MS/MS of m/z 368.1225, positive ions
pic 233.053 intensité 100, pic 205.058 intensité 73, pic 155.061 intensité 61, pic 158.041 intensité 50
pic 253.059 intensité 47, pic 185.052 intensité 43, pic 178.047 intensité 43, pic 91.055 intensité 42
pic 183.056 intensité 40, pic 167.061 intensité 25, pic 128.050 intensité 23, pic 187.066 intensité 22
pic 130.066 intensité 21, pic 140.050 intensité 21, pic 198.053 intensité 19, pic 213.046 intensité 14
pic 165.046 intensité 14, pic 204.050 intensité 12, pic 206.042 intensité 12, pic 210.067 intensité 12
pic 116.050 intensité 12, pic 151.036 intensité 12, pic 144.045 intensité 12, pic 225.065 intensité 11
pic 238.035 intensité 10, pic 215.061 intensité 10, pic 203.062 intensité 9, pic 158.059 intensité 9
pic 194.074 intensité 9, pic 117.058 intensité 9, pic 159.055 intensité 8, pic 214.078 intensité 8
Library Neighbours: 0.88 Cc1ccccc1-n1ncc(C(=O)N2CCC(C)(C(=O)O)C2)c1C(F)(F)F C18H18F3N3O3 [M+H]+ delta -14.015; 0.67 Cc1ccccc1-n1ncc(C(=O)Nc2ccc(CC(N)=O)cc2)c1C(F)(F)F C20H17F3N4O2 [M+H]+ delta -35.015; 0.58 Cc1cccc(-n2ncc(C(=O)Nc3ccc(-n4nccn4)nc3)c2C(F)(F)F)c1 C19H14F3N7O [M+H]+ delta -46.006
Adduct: [M+H]+
Formula: C17H16F3N3O3
Fragments: 253.059 C12H8F3N2O+; 238.035 C11H5F3N2O+; 233.053 C12H7F2N2O+; 213.046 C12H6FN2O+; 205.058 C11H7F2N2+; 204.050 C8H7F3N2O+; 187.066 C11H8FN2+; 167.061 C11H7N2+
Rdbe: 10
Smiles: Cc1ccccc1-n1ncc(C(=O)N2CCC(C(=O)O)C2)c1C(F)(F)F
Instrument: Bruker timsTOF Pro 2
Collision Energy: 60 eV
Ccs: 178.6
